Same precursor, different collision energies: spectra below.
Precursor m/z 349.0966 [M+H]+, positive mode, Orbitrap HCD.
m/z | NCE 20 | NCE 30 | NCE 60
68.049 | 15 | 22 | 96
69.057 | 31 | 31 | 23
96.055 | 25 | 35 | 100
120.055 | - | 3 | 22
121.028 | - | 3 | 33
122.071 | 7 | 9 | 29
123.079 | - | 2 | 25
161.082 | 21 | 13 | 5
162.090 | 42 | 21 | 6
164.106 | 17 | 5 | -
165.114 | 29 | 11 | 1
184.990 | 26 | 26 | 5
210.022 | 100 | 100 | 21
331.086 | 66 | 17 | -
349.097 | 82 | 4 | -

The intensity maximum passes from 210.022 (C9H8NO3S+) at low energy to 96.055 (C4H6N3+) at high energy.
1. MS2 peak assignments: 331.086 C15H15N4O3S+; 210.022 C9H8NO3S+; 184.990 C7H5O4S+; 165.114 C8H13N4+; 164.106 C8H12N4+; 162.090 C8H10N4+; 161.082 C8H9N4+; 123.079 C6H9N3+
2. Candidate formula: C15H16N4O4S
3. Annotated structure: O=C(O)c1ccccc1S(=O)(=O)N1CCN(c2cnccn2)CC1
